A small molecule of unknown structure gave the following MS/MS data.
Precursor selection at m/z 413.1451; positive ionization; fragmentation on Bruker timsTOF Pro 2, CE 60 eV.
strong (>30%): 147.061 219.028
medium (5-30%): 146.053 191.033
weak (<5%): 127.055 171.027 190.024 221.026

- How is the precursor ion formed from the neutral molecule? [M+H]+
- Determine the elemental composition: C21H21FN4O2S
- Elucidated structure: COc1ccnc(N2CCN(C(=O)c3cc(C)c(-c4ccc(F)cc4)s3)CC2)n1
- Compound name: 2-{4-[5-(4-fluorophenyl)-4-methylthiophene-2-carbonyl]piperazin-1-yl}-4-methoxypyrimidine
